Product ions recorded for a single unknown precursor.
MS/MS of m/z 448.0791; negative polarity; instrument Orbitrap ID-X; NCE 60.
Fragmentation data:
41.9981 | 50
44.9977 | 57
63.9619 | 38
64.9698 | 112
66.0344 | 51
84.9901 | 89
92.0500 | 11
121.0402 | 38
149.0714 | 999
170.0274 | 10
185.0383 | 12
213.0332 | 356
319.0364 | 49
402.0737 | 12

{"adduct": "[M+HCOO]-", "neutral_mass": "403.0814", "fragments": "149.0714 C8H9N2O-; 84.9901 CF3O-; 66.0344 C4H4N-; 64.9698 HO2S-; 41.9981 CNO-", "diagnostic_ions": "41.9981 = cyanate", "formula": "C16H16F3N3O4S", "rdbe": "9", "groups": "lactam; sulfonamide; benzene ring; trifluoromethyl", "name": "1-OXO-N-{[4-(TRIFLUOROMETHOXY)PHENYL]METHYL}-1H,2H,3H,4H,5H-PYRROLO[1,2-A][1,4]DIAZEPINE-8-SULFONAMIDE", "smiles": "O=C1NCCCn2cc(S(=O)(=O)NCc3ccc(OC(F)(F)F)cc3)cc21"}
